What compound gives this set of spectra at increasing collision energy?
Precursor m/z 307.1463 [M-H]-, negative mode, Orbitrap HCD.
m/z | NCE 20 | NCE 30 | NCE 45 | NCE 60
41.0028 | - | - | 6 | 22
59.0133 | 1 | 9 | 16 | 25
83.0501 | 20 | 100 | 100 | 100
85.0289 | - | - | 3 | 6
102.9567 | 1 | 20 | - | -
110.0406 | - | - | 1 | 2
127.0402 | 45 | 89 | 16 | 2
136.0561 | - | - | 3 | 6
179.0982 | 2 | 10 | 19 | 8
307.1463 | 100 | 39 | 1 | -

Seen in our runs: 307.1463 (C16H20FN2O3-) tops the low-energy scan, 83.0501 (C5H7O-) tops the high-energy scan.
{"fragments": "179.0982 C10H12FN2-, 127.0402 C6H7O3-, 83.0501 C5H7O-, 59.0133 C2H3O2-, 41.0028 C2HO-", "formula": "C16H21FN2O3", "smiles": "C(=O)(O)CC(C)CC(=O)N1CCN(c2ccc(F)cc2)CC1"}
